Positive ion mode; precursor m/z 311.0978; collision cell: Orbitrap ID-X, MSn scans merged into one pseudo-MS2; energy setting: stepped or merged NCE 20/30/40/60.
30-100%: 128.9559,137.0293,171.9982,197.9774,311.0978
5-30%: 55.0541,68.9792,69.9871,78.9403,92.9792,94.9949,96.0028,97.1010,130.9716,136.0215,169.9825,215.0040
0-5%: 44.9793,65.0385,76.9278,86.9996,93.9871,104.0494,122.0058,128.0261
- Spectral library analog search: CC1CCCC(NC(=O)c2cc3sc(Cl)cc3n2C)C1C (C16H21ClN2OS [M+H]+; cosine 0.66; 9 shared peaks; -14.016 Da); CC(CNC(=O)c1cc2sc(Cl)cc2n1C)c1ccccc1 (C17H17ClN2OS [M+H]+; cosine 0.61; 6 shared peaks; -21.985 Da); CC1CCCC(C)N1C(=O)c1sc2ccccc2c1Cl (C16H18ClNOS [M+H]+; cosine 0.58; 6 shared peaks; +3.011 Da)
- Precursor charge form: [M+H]+
- Which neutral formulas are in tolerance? C8H18F3N2O5P (-0.1 ppm), C15H19ClN2OS (-0.4 ppm), C13H15FN4O2S (+1.8 ppm), C12H20ClFN2O2S (-4.1 ppm), C17H20Cl2O (+4.5 ppm); 26 CHNOPSFCl formulas within 5 ppm
- What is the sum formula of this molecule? C15H19ClN2OS
- Annotate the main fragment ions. 197.9774 C8H5ClNOS+; 171.9982 C7H7ClNS+; 137.0293 C7H7NS+
- How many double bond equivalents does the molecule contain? 7
- Top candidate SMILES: Cn1c(C(=O)NC2CCCCCC2)cc2sc(Cl)cc21
